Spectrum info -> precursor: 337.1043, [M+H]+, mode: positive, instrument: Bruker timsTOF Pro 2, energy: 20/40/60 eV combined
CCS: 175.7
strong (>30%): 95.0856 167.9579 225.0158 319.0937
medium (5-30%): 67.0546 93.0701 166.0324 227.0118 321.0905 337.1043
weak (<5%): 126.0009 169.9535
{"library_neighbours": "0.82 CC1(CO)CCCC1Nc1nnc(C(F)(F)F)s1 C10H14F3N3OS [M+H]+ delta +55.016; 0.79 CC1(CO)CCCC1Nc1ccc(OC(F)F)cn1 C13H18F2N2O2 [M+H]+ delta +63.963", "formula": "C16H20N2O2S2", "fragments": "319.0937 C16H19N2OS2+; 225.0158 C9H9N2OS2+; 167.9579 C6H2NOS2+", "rdbe": "8", "smiles": "C=CCn1c(SCC2(O)CCCCC2)nc2sccc2c1=O"}
